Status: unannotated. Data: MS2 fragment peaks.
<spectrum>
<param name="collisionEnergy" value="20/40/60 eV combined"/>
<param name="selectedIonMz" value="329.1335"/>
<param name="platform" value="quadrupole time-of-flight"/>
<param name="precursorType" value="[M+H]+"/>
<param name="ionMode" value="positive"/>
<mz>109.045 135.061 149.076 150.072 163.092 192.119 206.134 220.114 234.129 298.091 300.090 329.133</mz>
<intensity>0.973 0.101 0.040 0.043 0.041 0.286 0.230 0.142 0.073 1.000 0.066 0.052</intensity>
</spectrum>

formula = C15H21FN2O3S
smiles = CNS(=O)(=O)CC(=O)N1CCC(Cc2ccc(F)cc2)CC1
